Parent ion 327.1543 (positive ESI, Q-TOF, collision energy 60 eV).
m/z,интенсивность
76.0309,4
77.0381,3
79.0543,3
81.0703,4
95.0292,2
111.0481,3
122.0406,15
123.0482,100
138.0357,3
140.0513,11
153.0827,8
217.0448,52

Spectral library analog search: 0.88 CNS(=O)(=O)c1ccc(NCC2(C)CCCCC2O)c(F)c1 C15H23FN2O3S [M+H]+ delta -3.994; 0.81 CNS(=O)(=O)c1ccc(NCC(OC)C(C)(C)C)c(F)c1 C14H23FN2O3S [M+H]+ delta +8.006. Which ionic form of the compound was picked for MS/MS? [M+H]+. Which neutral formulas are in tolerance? C9H23FN8S2 (-0.3 ppm), C16H23FN2O2S (+1.8 ppm), C15H28ClFO2S (-3.8 ppm); 43 CHNOPSFCl formulas within 10 ppm. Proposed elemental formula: C16H23FN2O2S. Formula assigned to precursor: C16H24FN2O2S+. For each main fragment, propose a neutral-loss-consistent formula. 122.0406 C7H5FN+; 81.0703 C6H9+; 76.0309 C6H4+. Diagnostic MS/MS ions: 77.0381 = phenyl. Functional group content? aniline nitrogen, sulfonamide, benzene ring, piperidine, aryl fluoride. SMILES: CNS(=O)(=O)c1ccc(N2CCC3CCCCC3C2)c(F)c1.
